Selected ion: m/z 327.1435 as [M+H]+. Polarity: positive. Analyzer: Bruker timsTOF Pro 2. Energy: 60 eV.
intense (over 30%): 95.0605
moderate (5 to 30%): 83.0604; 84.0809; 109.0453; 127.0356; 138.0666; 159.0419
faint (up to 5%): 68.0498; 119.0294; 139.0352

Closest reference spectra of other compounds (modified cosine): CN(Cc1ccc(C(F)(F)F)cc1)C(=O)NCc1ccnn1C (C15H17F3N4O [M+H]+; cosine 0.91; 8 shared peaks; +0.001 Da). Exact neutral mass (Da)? 326.1354. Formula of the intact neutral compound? C15H17F3N4O. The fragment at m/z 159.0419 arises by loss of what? C7H12N4O. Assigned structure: CN(Cc1ccc(C(F)(F)F)cc1)C(=O)NCc1cnn(C)c1.
